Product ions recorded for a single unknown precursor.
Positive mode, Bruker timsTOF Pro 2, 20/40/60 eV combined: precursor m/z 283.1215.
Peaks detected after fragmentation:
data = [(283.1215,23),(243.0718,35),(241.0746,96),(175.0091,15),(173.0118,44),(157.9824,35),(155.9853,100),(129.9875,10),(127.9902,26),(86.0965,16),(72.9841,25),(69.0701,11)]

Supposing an [M+H]+ ion, M works out to 283.1215 - 1.0073 = 282.1142 Da.
Formula: C14H19ClN2O2, +2.5 ppm, RDBE 6 (one of 28 candidates at 10 ppm).
Peak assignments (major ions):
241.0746 C11H14ClN2O2+, loss of propene (C3H6)
173.0118 C6H6ClN2O2+, loss of C8H14
155.9853 C6H3ClNO2+, loss of C8H17N
127.9902 C5H3ClNO+, loss of C9H17NO
86.0965 C5H12N+, loss of C9H8ClNO2
Substructure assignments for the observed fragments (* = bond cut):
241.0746 *C(C)NC(=O)c1cnc(OC(C)C)c(Cl)c1
173.0118 *NC(=O)c1cnc(O*)c(Cl)c1
155.9853 *Oc1ncc(C(*)=O)cc1Cl
127.9902 *Oc1ncc(*)cc1Cl
Conclusion: 5-chloro-N-(1-cyclopropylethyl)-6-(propan-2-yloxy)pyridine-3-carboxamide, C14H19ClN2O2, CC(NC(=O)c1cnc(OC(C)C)c(Cl)c1)C1CC1.
